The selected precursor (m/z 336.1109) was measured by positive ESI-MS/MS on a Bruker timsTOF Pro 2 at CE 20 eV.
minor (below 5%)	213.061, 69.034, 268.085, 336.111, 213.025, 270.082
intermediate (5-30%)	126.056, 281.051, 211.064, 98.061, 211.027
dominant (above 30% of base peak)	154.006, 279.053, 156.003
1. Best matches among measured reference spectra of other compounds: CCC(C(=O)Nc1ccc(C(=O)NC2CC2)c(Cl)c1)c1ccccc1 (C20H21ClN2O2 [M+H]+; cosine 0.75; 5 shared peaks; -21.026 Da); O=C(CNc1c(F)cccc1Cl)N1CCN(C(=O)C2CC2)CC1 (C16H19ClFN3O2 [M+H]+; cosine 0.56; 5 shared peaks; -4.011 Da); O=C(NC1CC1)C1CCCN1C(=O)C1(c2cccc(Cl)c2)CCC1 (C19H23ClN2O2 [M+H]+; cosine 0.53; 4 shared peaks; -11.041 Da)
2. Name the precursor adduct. [M+H]+
3. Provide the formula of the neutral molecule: C16H18ClN3O3
4. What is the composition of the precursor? C16H19ClN3O3+
5. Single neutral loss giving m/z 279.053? C3H7N
6. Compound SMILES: O=C(CNC(=O)C1CC1)Nc1ccc(C(=O)NC2CC2)c(Cl)c1
